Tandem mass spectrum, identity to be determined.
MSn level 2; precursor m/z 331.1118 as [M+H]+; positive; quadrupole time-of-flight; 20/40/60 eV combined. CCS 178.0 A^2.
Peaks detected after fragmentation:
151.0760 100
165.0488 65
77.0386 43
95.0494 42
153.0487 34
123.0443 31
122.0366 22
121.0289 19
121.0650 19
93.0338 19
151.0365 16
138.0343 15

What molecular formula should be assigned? C17H18N2O3S
Detected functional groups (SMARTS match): amide; nitrile; benzene ring; thiophene
Structure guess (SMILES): CCOc1ccccc1OCC(=O)Nc1sc(C)c(C)c1C#N
